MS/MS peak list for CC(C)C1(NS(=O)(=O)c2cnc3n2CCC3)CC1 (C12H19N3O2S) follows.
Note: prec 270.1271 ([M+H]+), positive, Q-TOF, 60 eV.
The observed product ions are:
strong (>30%): 68.0500 80.0498 84.0815 107.0608 111.0559
medium (5-30%): 70.0655 78.0340 79.0296 79.0541 81.0450 82.0655 92.0376 95.0611 98.0970 100.0223 105.0446 108.0681 109.0758 127.0330 155.0278
